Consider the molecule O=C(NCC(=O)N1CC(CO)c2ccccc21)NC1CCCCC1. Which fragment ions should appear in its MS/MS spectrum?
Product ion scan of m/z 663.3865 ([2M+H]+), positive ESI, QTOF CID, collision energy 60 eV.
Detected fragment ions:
150.092|100 <C9H12NO+>; 132.082|85 <C9H10N+>; 207.113|64 <C11H15N2O2+>; 186.054|49 <C11H8NO2+>
233.091|36 <C12H13N2O3+>; 233.096|14; 207.117|11
CCS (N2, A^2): 239.2
